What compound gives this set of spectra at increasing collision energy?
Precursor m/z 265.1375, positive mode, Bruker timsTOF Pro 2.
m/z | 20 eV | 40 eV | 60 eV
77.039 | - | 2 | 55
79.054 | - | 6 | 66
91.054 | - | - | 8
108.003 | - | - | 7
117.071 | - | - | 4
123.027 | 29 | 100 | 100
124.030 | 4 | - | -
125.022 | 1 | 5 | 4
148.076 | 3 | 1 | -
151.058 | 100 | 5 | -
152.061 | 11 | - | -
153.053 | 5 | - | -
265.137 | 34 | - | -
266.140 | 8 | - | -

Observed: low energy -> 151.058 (C9H11S+) base peak; high energy -> 123.027 (C7H7S+) base peak.
1. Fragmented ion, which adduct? [M+H]+
2. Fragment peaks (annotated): 151.058 C9H11S+, 123.027 C7H7S+, 79.054 C6H7+, 77.039 C6H5+
3. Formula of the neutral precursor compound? C14H20N2OS
4. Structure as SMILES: Cc1ccc(SCCNC(=O)NCC2CC2)cc1
5. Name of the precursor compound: 3-(cyclopropylmethyl)-1-{2-[(4-methylphenyl)sulfanyl]ethyl}urea
